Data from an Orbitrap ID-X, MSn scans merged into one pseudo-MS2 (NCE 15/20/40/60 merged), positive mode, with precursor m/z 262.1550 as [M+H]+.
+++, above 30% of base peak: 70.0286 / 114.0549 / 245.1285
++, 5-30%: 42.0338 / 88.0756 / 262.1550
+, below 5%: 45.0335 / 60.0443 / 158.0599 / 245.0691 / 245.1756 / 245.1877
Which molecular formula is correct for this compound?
C14H19N3O2
Groups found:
primary amine, urea, benzene ring, morpholine
Top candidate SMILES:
NC1c2ccccc2CC1NC(=O)N1CCOCC1
